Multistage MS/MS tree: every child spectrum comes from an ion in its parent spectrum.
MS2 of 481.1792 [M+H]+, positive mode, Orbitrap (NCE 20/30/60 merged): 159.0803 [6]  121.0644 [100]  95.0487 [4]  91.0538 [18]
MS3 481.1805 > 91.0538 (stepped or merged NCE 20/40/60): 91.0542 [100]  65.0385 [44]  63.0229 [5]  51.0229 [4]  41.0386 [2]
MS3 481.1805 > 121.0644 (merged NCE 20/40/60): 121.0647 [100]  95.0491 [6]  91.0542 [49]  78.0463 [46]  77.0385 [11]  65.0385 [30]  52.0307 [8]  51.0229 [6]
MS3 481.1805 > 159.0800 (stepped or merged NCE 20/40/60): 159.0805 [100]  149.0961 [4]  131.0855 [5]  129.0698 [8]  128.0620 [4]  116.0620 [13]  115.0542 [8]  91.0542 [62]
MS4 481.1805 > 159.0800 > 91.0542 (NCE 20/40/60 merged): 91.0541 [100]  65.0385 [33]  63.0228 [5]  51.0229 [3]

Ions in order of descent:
C26H29N2O5S+ -(C19H22N2O5S)-> C7H7+
C26H29N2O5S+ -(C18H20N2O4S)-> C8H9O+
C26H29N2O5S+ -(C15H18N2O4S)-> C11H11O+ -(C4H4O)-> C7H7+
formula	C26H28N2O5S
smiles	COc1cccc(CN(C(=O)c2cc(-c3ccc4c(c3)CCCC4)on2)C2CCS(=O)(=O)C2)c1
